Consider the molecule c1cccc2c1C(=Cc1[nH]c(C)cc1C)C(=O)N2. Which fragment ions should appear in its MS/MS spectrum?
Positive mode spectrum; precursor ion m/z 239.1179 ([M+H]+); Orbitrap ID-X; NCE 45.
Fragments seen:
s (above 30% of base peak): 224.0949
m (5-30%): 94.0649 107.0728 130.0651 158.0601 194.0966 196.0997 204.0812 206.0842 207.0908 223.0871 239.1182
